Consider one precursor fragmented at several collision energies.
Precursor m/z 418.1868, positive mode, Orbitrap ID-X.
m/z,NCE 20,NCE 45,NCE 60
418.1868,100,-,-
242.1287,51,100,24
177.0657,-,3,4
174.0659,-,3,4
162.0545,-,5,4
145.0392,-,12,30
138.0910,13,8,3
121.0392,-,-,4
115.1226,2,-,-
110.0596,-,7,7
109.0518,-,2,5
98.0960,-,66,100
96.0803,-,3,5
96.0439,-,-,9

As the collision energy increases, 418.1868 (C23H24N5O3+) gives way to 98.0960 (C6H12N+) as the dominant ion.
adduct: [M+H]+
fragments: 242.1287 C14H16N3O+; 145.0392 C8H5N2O+; 98.0960 C6H12N+
formula: C23H23N5O3
smiles: c12cc(OC)ccc1c(=O)n(CC1CCN(c3cc(=O)n4ccccc4n3)CC1)cn2
